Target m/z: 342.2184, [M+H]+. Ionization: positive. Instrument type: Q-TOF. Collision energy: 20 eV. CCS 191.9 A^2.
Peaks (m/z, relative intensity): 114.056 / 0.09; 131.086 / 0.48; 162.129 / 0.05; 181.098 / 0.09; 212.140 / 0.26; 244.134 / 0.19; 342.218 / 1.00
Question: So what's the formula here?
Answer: C20H27N3O2
Question: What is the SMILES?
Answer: CN(C(=O)CCc1nc(C(C)(C)C)no1)C1CCc2ccccc2C1
Question: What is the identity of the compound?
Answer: 3-(3-tert-butyl-1,2,4-oxadiazol-5-yl)-N-methyl-N-(1,2,3,4-tetrahydronaphthalen-2-yl)propanamide
